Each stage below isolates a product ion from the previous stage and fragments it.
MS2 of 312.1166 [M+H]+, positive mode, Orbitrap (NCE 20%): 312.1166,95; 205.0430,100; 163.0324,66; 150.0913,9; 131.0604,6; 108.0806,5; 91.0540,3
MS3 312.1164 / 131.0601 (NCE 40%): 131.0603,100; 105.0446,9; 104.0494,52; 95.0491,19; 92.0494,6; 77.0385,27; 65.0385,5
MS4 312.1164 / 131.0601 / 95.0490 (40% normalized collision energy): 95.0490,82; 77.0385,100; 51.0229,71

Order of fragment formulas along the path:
C17H18N3OS+, minus C9H11NOS gives C8H7N2+
formula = C17H17N3OS
smiles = O=C(CSCc1nc2ccccc2[nH]1)NCc1ccccc1
name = 2-[(1H-benzimidazol-2-ylmethyl)sulfanyl]-N-benzylacetamide
